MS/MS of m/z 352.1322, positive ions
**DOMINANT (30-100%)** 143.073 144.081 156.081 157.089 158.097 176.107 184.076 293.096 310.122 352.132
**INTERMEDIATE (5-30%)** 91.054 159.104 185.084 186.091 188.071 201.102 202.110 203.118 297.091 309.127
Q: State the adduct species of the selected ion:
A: [M+H]+
Q: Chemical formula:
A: C16H21N3O4S
Q: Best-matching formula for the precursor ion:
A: C16H22N3O4S+
Q: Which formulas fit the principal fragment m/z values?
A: 310.122 C14H20N3O3S+; 293.096 C14H17N2O3S+; 184.076 C12H10NO+; 158.097 C11H12N+; 156.081 C11H10N+
Q: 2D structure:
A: CCNS(=O)(=O)c1cc(-c2c(CC)noc2NC(C)=O)ccc1C
Q: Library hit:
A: N-{3-ETHYL-4-[3-(ETHYLSULFAMOYL)-4-METHYLPHENYL]-1,2-OXAZOL-5-YL}ACETAMIDE
Q: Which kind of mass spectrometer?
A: Orbitrap ID-X
Q: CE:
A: NCE 15/20/60 merged
